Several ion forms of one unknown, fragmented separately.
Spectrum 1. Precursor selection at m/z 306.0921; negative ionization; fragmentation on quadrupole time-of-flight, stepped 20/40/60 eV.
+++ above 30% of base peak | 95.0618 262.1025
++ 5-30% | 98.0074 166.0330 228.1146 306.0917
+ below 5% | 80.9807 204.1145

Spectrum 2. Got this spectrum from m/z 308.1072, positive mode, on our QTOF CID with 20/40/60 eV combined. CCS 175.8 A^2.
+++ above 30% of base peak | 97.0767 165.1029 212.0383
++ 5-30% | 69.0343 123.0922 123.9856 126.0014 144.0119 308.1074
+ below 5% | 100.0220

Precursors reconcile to 307.0994 from 306.0921 as [M-H]-; 307.0999 from 308.1072 as [M+H]+.
{"formula": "C14H17N3O3S", "fragments": "from the [M-H]- precursor, 262.1025 C13H16N3OS-, 166.0330 C8H8NOS-, 98.0074 C4H4NS-, 95.0618 C5H7N2-", "name": "5-[3-(3,5-dimethyl-1H-pyrazol-1-yl)butanamido]thiophene-3-carboxylic acid", "smiles": "c1(C)cc(C)n(C(C)CC(=O)Nc2cc(C(=O)O)cs2)n1"}
